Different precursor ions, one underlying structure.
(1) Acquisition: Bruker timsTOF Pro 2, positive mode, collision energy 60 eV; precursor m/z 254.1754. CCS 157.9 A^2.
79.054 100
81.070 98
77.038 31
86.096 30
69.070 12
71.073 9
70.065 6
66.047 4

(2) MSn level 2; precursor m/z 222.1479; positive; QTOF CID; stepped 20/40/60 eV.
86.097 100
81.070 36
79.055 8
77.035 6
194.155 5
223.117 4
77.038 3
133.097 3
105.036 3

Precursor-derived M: 253.1681 from 254.1754 as [M+H]+; 253.1668 from 222.1479 as [M+H-CH3OH]+.
Best-fit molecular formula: C14H23NO3. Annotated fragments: from the [M+H-CH3OH]+ precursor, 194.155 C12H20NO+, 86.097 C5H12N+, 81.070 C6H9+, 79.055 C6H7+, 77.038 C6H5+. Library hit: methyl (2S)-2-[(cyclohex-3-en-1-yl)formamido]-3,3-dimethylbutanoate. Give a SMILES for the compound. COC(=O)C(NC(=O)C1CC=CCC1)C(C)(C)C.
